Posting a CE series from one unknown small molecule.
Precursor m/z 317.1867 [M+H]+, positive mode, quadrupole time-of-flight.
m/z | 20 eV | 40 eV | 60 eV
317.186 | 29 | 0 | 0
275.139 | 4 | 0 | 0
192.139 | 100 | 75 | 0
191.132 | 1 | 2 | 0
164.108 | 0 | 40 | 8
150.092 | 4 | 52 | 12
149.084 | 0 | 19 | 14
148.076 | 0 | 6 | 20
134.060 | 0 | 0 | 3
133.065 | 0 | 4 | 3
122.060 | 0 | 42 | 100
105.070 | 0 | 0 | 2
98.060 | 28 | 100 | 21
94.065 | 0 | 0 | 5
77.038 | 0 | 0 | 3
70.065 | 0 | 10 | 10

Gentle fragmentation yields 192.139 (C12H18NO+) as the main ion, while stronger fragmentation makes 122.060 (C7H8NO+) the main ion.
Q: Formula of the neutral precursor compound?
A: C18H24N2O3
Q: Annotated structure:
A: C1Cc2cc(OC(C)C)ccc2N(C(=O)C2CCCC(=O)N2)C1
Q: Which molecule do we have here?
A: (6R)-6-[6-(propan-2-yloxy)-1,2,3,4-tetrahydroquinoline-1-carbonyl]piperidin-2-one
